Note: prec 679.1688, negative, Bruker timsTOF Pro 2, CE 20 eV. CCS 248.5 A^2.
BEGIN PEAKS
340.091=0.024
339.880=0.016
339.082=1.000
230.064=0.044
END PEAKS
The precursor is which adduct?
[2M-H]-
Identify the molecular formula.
C15H17FN2O4S
